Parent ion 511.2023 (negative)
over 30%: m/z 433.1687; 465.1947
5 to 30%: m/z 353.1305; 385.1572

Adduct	[M+HCOO]-
Formula	C25H30N4O3S
Fragments	465.1947 C25H29N4O3S-, 433.1687 C24H25N4O2S-
Neutral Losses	CH2O2 (formic acid from the adduct) to 465.1947
Smiles	COC(=O)C(CCSC)NC(=O)c1ccc(CNCc2cnc[nH]2)cc1-c1ccccc1C
Instrument	Orbitrap ID-X
Collision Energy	NCE 20
